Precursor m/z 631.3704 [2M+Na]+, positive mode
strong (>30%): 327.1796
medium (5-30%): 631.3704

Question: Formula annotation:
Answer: C16H24N4O2
Question: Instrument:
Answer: Bruker timsTOF Pro 2
Question: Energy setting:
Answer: 20 eV
Question: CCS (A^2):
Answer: 258.9
